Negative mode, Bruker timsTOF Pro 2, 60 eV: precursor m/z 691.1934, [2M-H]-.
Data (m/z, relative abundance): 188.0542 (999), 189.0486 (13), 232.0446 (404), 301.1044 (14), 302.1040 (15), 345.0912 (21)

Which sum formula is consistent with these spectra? C17H18N2O4S. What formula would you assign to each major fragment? 188.0542 C11H10NS-. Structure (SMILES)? O=C(O)C1COCCN1C(=O)c1csc(CCc2ccccc2)n1. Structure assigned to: 4-[2-(2-phenylethyl)-1,3-thiazole-4-carbonyl]morpholine-3-carboxylic acid.
